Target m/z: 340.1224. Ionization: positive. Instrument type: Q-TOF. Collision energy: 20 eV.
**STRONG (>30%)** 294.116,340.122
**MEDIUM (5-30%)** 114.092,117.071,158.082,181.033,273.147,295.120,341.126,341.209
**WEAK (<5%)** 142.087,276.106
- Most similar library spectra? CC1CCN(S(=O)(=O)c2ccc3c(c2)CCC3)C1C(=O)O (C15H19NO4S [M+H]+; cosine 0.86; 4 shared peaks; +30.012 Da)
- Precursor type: [M+H]+
- Formulas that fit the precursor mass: C16H21NO5S (+3.2 ppm), C14H18FN5O2S (-4.1 ppm), C9H21F3N3O5P (-5.8 ppm), C10H22N5O4PS (+6.2 ppm); 62 CHNOPSFCl formulas within 10 ppm
- Which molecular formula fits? C16H21NO5S
- What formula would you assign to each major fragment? 294.116 C15H20NO3S+, 181.033 C9H9O2S+, 117.071 C9H9+
- Unsaturation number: 7
- Structure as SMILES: O=C(O)C(O)C1CCN(S(=O)(=O)c2ccc3c(c2)CCC3)CC1
- Name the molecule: 2-[1-(2,3-dihydro-1H-indene-5-sulfonyl)piperidin-4-yl]-2-hydroxyacetic acid
